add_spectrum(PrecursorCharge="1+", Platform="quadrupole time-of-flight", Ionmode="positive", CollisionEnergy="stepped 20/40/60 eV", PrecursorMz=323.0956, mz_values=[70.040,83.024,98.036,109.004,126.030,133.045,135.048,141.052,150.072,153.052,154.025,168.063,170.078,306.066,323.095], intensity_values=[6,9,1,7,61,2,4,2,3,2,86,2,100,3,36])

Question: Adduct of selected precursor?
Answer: [M+H]+
Question: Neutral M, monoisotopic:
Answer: 322.0877
Question: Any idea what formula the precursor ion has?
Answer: C14H13F2N4O3+
Question: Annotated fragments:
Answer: 170.078 C9H10F2N+, 154.025 C5H4N3O3+, 126.030 C4H4N3O2+
Question: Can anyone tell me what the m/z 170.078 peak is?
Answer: C9H10F2N+
Question: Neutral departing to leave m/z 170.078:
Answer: C5H3N3O3
Question: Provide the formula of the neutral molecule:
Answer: C14H12F2N4O3
Question: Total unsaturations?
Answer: 10
Question: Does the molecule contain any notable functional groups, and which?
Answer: amide; aniline nitrogen; benzene ring; pyrimidine; aryl fluoride
Question: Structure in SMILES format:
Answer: Nc1c(C(=O)N2CCc3c(F)ccc(F)c3C2)[nH]c(=O)[nH]c1=O
